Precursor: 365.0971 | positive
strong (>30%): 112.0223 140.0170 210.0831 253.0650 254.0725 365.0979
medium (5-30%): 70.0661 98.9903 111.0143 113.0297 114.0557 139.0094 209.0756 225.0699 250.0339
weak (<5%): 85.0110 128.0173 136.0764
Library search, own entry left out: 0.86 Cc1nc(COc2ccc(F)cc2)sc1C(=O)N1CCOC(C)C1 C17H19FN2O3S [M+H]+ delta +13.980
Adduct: [M+H]+
Elemental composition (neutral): C17H17FN2O4S
Which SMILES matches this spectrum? Cc1nc(COc2ccc(F)cc2)sc1C(=O)N1CCCC1C(=O)O
Which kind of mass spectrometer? Bruker timsTOF Pro 2
Collision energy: stepped 20/40/60 eV
Collision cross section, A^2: 187.9
